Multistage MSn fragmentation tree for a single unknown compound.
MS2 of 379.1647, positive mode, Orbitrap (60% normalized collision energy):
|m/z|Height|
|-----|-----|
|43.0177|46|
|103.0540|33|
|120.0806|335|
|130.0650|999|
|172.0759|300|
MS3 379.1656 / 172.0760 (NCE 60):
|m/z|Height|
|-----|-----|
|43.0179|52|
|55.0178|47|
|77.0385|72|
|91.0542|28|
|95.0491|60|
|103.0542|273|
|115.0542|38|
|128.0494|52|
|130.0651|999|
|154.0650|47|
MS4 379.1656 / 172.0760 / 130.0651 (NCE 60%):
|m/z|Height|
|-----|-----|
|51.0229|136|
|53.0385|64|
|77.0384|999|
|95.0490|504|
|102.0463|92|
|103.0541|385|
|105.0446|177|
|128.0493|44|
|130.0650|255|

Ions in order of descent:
C22H23N2O4+, minus C11H13NO3 gives C11H10NO+, minus C2H2O gives C9H8N+
Question: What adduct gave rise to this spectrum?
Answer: [M+H]+
Question: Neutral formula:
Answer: C22H22N2O4
Question: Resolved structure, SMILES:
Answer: c1ccc2c(c1)c(C(C)=O)cn2CCC(=O)NC(Cc1ccccc1)C(=O)O
Question: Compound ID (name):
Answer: EiM08-13451
